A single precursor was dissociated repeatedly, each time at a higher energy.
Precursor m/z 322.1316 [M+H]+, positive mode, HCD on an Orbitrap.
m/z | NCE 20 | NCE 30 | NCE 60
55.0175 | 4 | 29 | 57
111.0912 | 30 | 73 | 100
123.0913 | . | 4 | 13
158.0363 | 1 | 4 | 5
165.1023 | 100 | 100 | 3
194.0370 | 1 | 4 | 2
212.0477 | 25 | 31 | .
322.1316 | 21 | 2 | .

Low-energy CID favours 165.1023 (C9H13N2O+), whereas high-energy CID favours 111.0912 (C6H11N2+).
Q: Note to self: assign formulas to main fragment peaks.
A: 212.0477 C10H11ClNO2+; 165.1023 C9H13N2O+; 123.0913 C7H11N2+; 111.0912 C6H11N2+; 55.0175 C3H3O+
Q: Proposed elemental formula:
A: C16H20ClN3O2
Q: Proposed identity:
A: N-(5-chloro-2-methoxyphenyl)-3-(3,4,5-trimethyl-1H-pyrazol-1-yl)propanamide
Q: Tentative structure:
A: c1cc(Cl)cc(NC(=O)CCn2nc(C)c(C)c2C)c1OC
